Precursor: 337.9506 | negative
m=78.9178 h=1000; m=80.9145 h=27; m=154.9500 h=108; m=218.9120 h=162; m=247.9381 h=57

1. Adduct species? [M-H]-
2. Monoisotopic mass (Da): 338.9576
3. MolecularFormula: C10H11BrFNO4S
4. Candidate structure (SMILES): CN(CCF)S(=O)(=O)c1ccc(C(=O)O)cc1Br
5. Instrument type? Bruker timsTOF Pro 2
6. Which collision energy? 40 eV
7. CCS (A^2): 226.1
